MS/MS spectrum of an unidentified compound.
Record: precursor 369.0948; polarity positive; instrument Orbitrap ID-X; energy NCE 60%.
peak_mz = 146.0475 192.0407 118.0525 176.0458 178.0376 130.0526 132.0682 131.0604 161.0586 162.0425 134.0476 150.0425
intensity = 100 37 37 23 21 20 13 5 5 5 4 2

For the [M+H]+ case the neutral comes to 369.0948 - 1.0073 = 368.0875 Da.
72 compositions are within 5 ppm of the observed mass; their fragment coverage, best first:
C15H18FN4O2PS +0.8 ppm, 100%
C11H15F3N6O3S -0.9 ppm, 100%
C13H13FN6O6 -1.5 ppm, 100%
C16H12N6O5 +1.6 ppm, 100%
C12H19F2N4O3PS -2.3 ppm, 100%
Coverage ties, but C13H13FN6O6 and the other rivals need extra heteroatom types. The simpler C16H12N6O5 is right (+1.6 ppm; RDBE 14).
My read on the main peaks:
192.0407 C8H6N3O3+, loss of C8H7N3O2
176.0458 C8H6N3O2+, loss of C8H7N3O3
146.0475 C8H6N2O+, loss of C8H7N4O4
132.0682 C8H8N2+, loss of C8H5N4O5
131.0604 C8H7N2+, loss of C8H6N4O5
130.0526 C8H6N2+, loss of C8H7N4O5
118.0525 C7H6N2+, loss of C9H7N4O5
Chemical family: Organoheterocyclic compounds / Benzimidazoles
Taken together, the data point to O=[N+]([O-])c1ccc2nc(COCc3nc4ccc([N+](=O)[O-])cc4[nH]3)[nH]c2c1 (C16H12N6O5).
